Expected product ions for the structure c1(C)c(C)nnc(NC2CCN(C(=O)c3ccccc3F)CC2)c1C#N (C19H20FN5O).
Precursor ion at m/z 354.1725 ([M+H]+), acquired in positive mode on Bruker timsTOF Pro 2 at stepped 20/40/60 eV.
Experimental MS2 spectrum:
strong (>30%): 123.0247 [C7H4FO+] 354.1733 [C19H21FN5O+]
medium (5-30%): 95.0298 [C6H4F+] 149.0827 [C7H9N4+] 206.0981 [C12H13FNO+]
weak (<5%): 75.0236
